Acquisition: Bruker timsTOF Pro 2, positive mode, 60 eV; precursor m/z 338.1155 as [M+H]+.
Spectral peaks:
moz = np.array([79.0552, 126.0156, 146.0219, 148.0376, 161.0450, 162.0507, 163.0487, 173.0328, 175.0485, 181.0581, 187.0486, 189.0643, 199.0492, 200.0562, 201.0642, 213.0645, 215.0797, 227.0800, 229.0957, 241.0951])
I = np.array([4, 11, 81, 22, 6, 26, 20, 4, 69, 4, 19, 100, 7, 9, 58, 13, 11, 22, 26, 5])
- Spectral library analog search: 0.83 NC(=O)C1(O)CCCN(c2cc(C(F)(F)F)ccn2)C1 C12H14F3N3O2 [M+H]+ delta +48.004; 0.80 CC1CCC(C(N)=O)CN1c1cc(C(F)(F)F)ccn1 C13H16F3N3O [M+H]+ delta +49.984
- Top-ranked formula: C13H18F3N3O2S
- Precursor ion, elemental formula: C13H19F3N3O2S+
- Top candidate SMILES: CS(=O)(=O)NCC1CCCN(c2cc(C(F)(F)F)ccn2)C1
